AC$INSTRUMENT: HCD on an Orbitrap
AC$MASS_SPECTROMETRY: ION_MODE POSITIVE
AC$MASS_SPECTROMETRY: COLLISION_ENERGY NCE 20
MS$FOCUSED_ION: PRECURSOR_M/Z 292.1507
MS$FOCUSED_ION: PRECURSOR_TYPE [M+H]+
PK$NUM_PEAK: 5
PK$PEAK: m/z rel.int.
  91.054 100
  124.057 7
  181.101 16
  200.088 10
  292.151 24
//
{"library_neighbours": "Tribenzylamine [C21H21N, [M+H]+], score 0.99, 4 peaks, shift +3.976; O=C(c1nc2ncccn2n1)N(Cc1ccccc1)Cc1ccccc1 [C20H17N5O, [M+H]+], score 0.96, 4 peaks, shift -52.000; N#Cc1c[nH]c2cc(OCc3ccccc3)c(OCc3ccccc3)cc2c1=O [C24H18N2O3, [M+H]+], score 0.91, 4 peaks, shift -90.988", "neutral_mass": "291.1435", "candidate_formulas": "C17H19F2NO (-0.2 ppm), C12H25N3OS2 (-1.7 ppm), C14H26ClNOS (+3.6 ppm); 11 CHNOPSFCl formulas within 5 ppm", "formula": "C17H19F2NO", "smiles": "OCC(F)(F)CN(Cc1ccccc1)Cc1ccccc1"}
